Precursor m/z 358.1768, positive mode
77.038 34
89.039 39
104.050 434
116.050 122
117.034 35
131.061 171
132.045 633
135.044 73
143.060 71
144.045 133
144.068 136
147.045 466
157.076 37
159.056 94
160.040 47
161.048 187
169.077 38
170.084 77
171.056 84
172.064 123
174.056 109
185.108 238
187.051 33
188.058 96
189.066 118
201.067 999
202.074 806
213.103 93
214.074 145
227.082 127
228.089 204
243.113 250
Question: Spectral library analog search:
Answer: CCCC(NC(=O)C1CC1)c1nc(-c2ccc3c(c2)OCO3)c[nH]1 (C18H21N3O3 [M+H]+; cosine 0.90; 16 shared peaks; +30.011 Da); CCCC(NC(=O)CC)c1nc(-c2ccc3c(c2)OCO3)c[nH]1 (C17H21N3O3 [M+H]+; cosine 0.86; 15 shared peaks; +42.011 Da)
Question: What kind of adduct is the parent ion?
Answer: [M+H]+
Question: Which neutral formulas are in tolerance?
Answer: C14H26F3N3O2S (-0.7 ppm), C19H23N3O4 (+1.9 ppm), C12H20FN9O3 (+6.2 ppm), C14H29F2N3OS2 (-7.0 ppm); 55 CHNOPSFCl formulas within 10 ppm
Question: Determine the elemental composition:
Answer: C19H23N3O4
Question: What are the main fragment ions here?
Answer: 202.074 C11H10N2O2+; 201.067 C11H9N2O2+; 104.050 C7H6N+
Question: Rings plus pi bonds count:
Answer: 10
Question: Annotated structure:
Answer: CCCC(NC(=O)C1CCOC1)c1nc(-c2ccc3c(c2)OCO3)c[nH]1
Question: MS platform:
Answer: Bruker timsTOF Pro 2
Question: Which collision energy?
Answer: 60 eV
Question: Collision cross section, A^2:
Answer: 191.2
